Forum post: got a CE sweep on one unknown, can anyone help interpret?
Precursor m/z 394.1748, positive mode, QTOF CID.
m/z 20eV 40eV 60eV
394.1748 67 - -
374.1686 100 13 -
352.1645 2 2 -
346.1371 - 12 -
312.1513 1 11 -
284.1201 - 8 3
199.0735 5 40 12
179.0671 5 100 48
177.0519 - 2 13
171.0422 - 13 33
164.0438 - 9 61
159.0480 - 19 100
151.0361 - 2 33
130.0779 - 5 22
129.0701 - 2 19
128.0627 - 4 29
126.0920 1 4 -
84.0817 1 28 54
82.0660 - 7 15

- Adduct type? [M+H]+
- Fragmentation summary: 374.1686 C20H22F2N3O2+, 346.1371 C18H18F2N3O2+, 199.0735 C11H10F3+, 179.0671 C11H9F2+, 171.0422 C9H6F3+, 129.0701 C10H9+, 84.0817 C5H10N+, 82.0660 C5H8N+
- Top-ranked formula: C20H22F3N3O2
- Name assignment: 1-[3-methyl-3-(3-{1-[3-(trifluoromethyl)phenyl]cyclobutyl}-1,2,4-oxadiazol-5-yl)pyrrolidin-1-yl]ethan-1-one
- Structure, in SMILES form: CC(=O)N1CCC(C)(c2nc(C3(c4cccc(C(F)(F)F)c4)CCC3)no2)C1
